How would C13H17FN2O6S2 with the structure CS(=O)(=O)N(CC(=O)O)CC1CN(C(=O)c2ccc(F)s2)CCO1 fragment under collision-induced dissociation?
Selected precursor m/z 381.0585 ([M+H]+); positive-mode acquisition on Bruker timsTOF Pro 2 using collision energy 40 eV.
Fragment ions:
dominant: [128.981]
intermediate: [122.028 130.977]
minor: [100.986 173.007]
CCS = 175.9
